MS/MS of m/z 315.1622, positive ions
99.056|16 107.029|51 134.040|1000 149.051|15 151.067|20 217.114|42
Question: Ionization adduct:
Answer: [M+H]+
Question: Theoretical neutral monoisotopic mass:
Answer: 314.1543
Question: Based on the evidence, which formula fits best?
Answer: C17H19FN4O
Question: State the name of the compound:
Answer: 3-fluoro-4-({[(1S,2R)-2-[(1-methyl-1H-pyrazol-4-yl)oxy]cyclopentyl]amino}methyl)benzonitrile
Question: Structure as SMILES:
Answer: Cn1cc(OC2CCCC2NCc2ccc(C#N)cc2F)cn1
Question: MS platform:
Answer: Bruker timsTOF Pro 2
Question: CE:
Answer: 40 eV
Question: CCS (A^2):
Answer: 180.1
